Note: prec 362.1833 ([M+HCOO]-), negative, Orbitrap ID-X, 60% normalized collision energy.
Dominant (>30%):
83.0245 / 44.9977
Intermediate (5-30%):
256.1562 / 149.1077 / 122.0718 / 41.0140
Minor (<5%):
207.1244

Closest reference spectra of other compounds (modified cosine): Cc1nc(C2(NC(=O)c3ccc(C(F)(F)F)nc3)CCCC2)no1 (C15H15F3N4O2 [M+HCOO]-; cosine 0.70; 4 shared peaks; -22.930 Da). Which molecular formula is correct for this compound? C16H23N5O2. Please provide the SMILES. Cc1nc(C(C)(C)NC(=O)c2cc(C3CCCCC3)[nH]n2)no1.
